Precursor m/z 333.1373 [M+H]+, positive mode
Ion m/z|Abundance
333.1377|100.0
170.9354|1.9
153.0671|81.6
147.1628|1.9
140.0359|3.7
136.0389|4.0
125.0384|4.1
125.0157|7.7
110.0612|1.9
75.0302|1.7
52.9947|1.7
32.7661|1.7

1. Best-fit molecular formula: C18H21ClN2O2
2. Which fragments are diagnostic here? 125.0157 = chlorobenzyl
3. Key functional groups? amide; benzene ring; aryl chloride
4. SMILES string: CCC(CC)(NC(=O)c1ocnc1C1CC1)c1ccc(Cl)cc1
5. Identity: N-[3-(4-chlorophenyl)pentan-3-yl]-4-cyclopropyl-1,3-oxazole-5-carboxamide
6. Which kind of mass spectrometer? Bruker timsTOF Pro 2
7. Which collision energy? 20 eV
